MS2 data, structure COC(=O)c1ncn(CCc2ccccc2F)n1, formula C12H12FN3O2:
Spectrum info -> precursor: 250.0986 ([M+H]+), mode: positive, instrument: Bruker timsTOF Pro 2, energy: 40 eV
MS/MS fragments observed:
"Ion m/z","Relative"
"103.0547","999"
"123.0609","812"
"77.0389","205"
"96.0198","39"
"102.0466","20"
Collision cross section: 151.8
